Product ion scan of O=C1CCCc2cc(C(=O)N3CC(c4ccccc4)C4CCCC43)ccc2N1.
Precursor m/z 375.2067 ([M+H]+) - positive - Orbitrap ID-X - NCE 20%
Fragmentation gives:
- BIG PEAKS, 30-100%: 175.098 375.207 [C24H27N2O2+]
- MID-SIZE PEAKS, 5-30%: 188.071 [C11H10NO2+]
- SMALL PEAKS, 0-5%: 201.077
